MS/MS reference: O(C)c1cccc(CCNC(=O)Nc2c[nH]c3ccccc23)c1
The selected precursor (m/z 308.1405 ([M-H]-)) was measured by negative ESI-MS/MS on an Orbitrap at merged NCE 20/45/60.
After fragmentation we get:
TALL (> 30 %) | 308.142	131.061
MEDIUM (5–30 %) | 174.067
SHORT (≤ 5 %) | 162.056	41.998	119.050
